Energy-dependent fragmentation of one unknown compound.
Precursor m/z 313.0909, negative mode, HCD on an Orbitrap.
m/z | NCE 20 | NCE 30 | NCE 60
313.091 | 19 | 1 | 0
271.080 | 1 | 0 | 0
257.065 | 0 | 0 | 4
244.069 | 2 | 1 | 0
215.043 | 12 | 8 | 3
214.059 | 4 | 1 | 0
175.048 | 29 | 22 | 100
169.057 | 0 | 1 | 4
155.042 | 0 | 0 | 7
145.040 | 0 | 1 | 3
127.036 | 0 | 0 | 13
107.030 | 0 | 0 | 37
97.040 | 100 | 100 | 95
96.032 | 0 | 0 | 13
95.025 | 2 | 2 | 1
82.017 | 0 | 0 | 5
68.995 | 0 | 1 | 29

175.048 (C7H6F3N2-) becomes the base peak at high energy, while 97.040 (C4H5N2O-) holds that role at low energy.
ADDUCT: [M-H]-
FRAGMENTS: 175.048 C7H6F3N2-; 97.040 C4H5N2O-; 96.032 C4H4N2O-; 68.995 CF3-
FORMULA: C13H13F3N4O2
SMILES: Cc1cc(NC(=O)Cn2nc(C(F)(F)F)cc2C2CC2)no1
